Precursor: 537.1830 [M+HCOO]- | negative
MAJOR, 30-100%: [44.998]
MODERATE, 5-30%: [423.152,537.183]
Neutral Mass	492.1865
Formula	C23H32N4O4S2
Fragments	423.152 C19H27N4O3S2-
Smiles	Cc1sc(-c2noc(C3CC3)n2)cc1S(=O)(=O)N1CCC(C(=O)NC2CCC(C)CC2)CC1
Instrument	Orbitrap ID-X
Collision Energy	NCE 15
